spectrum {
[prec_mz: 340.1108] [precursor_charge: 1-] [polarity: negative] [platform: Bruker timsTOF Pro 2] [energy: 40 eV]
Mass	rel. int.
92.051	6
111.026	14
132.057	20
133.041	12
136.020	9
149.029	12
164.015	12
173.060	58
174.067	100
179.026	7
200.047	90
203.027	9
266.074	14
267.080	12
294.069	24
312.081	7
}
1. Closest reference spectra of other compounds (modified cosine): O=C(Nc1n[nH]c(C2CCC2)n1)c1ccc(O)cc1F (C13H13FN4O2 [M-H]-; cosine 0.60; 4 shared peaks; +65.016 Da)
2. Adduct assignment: [M-H]-
3. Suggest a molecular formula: C18H16FN3O3
4. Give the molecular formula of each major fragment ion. 312.081 C16H11FN3O3-, 294.069 C16H9FN3O2-, 266.074 C15H9FN3O-, 203.027 C10H4FN2O2-, 200.047 C10H6N3O2-, 174.067 C9H8N3O-, 164.015 C8H3FNO2-, 111.026 C6H4FO-
5. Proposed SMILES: CCOc1c(F)cccc1-c1nc(CC(=O)Nc2ccccc2)no1
